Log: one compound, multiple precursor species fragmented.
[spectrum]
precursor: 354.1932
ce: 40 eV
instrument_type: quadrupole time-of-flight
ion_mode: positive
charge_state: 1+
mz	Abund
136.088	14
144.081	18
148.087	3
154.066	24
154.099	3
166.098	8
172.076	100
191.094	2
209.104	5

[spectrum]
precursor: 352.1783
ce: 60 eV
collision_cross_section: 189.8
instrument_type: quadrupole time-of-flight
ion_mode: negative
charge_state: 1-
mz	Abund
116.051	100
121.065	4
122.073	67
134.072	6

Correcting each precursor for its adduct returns 353.1859 from 354.1932 as [M+H]+, 353.1856 from 352.1783 as [M-H]-.
{"formula": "C19H23N5O2", "fragments": "from the [M+H]+ precursor, 172.076 C11H10NO+, 166.098 C8H12N3O+, 154.066 C11H8N+, 144.081 C10H10N+, 136.088 C7H10N3+", "smiles": "CCn1c(C(=O)NCC2CCOC2c2nnc(C)[nH]2)cc2ccccc21"}
